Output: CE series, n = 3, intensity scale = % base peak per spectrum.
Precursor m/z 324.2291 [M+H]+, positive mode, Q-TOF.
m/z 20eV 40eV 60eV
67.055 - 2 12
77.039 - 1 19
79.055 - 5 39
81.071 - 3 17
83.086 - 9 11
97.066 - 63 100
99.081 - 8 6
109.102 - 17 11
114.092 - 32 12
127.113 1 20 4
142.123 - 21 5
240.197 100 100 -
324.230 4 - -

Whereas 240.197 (C14H26NO2+) is the most intense fragment under gentle conditions, 97.066 (C6H9O+) prevails under harsh ones.
fragments: 240.197 C14H26NO2+; 142.123 C8H16NO+; 127.113 C8H15O+; 114.092 C6H12NO+; 109.102 C8H13+; 97.066 C6H9O+; 83.086 C6H11+; 81.071 C6H9+
formula: C17H29N3O3
smiles: Cc1noc(C(NC(C)CC2CCOCC2)C2CCOCC2)n1
